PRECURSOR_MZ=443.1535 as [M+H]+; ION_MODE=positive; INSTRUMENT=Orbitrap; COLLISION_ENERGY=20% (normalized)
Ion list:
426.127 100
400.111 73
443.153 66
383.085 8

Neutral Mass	442.1463
Formula	C25H22N4O2S
Precursor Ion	C25H23N4O2S+
Groups	amide; tertiary amine; benzene ring; pyridine; thiophene
Smiles	CN1CCc2c(sc(NC(=O)c3cc(-c4ccccc4)nc4ccccc34)c2C(N)=O)C1
